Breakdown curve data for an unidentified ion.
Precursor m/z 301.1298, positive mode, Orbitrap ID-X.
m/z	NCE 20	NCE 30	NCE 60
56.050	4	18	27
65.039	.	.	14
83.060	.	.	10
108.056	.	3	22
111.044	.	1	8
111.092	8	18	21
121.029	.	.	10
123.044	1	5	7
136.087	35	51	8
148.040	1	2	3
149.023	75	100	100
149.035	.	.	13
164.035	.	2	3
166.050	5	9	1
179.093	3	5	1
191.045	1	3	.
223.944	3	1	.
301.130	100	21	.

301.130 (C15H17N4O3+) dominates at low energy and 149.023 (C8H5O3+) at high energy.
Adduct: [M+H]+
Fragments: 149.035 C7H5N2O2+, 149.023 C8H5O3+, 136.087 C7H10N3+, 111.092 C6H11N2+, 108.056 C5H6N3+, 65.039 C5H5+
Formula: C15H16N4O3
Smiles: CCn1cc(C=NNC(=O)c2ccc3c(c2)OCO3)c(C)n1
